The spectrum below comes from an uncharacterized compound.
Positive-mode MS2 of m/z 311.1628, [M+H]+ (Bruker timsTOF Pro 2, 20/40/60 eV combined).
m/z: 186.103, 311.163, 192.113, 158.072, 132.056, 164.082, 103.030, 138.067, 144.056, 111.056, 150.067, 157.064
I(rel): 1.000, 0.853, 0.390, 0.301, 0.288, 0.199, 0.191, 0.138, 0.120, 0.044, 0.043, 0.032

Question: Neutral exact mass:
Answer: 310.1542
Question: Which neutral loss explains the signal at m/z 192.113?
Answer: C6H5N3
Question: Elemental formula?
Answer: C16H18N6O
Question: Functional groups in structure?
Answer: aniline nitrogen; nitrile; pyridine; piperidine
Question: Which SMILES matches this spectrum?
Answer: Cn1ccnc(N2CCCC(Nc3ccc(C#N)cn3)C2)c1=O
